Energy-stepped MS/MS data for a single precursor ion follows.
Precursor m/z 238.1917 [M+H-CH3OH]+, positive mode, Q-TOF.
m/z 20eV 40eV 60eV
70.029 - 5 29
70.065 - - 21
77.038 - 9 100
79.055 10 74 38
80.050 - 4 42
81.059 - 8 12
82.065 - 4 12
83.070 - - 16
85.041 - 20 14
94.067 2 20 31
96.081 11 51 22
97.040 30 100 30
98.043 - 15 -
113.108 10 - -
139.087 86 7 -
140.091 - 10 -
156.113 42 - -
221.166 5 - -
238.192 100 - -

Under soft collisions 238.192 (C13H24N3O+) leads; under hard collisions 77.038 (C6H5+) leads.
1. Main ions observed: 156.113 C7H14N3O+; 139.087 C7H11N2O+; 113.108 C6H13N2+; 97.040 C4H5N2O+; 96.081 C6H10N+; 94.067 C6H8N+; 85.041 C3H5N2O+; 82.065 C5H8N+
2. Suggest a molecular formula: C14H27N3O2
3. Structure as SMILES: CCC(CC)(CNC(=O)N1CC2CCC2(N)C1)OC
